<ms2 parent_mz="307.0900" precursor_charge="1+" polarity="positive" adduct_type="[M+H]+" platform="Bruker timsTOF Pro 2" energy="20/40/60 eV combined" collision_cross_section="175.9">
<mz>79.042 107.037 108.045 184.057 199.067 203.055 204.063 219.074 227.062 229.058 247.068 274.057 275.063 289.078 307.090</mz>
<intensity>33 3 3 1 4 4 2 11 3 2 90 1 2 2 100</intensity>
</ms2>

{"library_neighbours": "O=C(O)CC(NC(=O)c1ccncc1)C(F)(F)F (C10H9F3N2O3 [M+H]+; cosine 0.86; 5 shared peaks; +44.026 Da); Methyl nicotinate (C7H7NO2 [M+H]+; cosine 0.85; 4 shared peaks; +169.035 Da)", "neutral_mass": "306.0816", "formula": "C15H12F2N2O3", "fragments": "247.068 C13H9F2N2O+, 219.074 C12H9F2N2+, 199.067 C12H8FN2+", "rdbe": "10", "name": "methyl 2-(2,5-difluorophenyl)-2-[(pyridin-4-yl)formamido]acetate", "smiles": "COC(=O)C(NC(=O)c1ccncc1)c1cc(F)ccc1F"}
